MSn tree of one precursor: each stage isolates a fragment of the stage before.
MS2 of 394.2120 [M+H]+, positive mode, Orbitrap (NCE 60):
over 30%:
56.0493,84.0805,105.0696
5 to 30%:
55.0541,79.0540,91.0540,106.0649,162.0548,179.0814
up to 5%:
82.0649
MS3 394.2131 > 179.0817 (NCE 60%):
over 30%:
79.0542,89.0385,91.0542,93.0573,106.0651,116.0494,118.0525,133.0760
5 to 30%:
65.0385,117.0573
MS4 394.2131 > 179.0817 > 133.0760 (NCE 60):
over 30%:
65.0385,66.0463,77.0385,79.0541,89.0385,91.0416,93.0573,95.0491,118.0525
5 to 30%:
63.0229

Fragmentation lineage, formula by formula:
C23H28N3O3+ -(C14H17NO)-> C9H11N2O2+ -(CH2O2)-> C8H9N2+
Elemental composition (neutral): C23H27N3O3
Report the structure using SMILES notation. O=C(NC1CCN(C(=O)CCc2ccccc2)CC1)c1cc(C2CC2)[nH]c(=O)c1
